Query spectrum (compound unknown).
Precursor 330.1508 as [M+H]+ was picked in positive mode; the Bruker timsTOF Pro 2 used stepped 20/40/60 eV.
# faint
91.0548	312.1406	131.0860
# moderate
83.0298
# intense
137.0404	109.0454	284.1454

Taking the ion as [M+H]+, the neutral mass is 330.1508 - 1.0073 = 329.1435 Da.
Formula: C19H20FNO3, +2.4 ppm, RDBE 10 (one of 45 candidates at 10 ppm).
Explained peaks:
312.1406 C19H19FNO2+, loss of water (H2O)
284.1454 C18H19FNO+, loss of formic acid (or H2O + CO) (CH2O2)
137.0404 C8H6FO+, loss of C11H15NO2
131.0860 C10H11+, loss of C9H10FNO3
109.0454 C7H6F+, loss of C12H15NO3; fluorobenzyl
Hence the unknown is CCC(CNC(=O)c1cccc(F)c1C)(C(=O)O)c1ccccc1, corresponding to C19H20FNO3.
